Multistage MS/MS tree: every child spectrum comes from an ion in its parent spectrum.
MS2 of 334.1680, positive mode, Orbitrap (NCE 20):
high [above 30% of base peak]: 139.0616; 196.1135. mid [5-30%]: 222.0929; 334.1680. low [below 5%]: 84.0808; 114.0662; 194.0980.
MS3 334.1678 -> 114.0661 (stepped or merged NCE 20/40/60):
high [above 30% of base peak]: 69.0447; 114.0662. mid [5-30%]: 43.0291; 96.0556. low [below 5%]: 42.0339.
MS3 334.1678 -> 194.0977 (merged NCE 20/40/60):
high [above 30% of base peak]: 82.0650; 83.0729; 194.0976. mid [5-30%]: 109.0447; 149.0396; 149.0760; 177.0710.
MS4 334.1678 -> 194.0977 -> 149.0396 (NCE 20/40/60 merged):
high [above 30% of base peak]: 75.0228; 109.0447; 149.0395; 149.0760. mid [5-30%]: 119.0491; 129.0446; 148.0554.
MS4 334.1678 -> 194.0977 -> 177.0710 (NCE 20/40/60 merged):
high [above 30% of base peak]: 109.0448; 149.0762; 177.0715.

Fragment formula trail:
C16H21FN5O2+ -(C5H8N4O)-> C11H13FNO+ -(C2H7N)-> C9H6FO+
C16H21FN5O2+ -(C5H8N4O)-> C11H13FNO+ -(H3N)-> C11H10FO+
ADDUCT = [M+H]+
FORMULA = C16H20FN5O2
SMILES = c1cc(OCC2CCCN2C(=O)NCc2ncn(C)n2)ccc1F
